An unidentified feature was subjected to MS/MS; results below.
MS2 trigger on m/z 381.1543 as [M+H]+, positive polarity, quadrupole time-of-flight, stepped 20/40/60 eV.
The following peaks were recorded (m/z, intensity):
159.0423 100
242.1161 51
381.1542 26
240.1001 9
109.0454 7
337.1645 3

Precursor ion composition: C18H20F3N4O2+. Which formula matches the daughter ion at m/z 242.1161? C13H15F3N+. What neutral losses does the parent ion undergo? CO2 (carbon dioxide) to 337.1645. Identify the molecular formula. C18H19F3N4O2. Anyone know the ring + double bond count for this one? 10. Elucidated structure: O=C(O)c1ccc(NC2CCN(Cc3cccc(C(F)(F)F)c3)CC2)nn1.
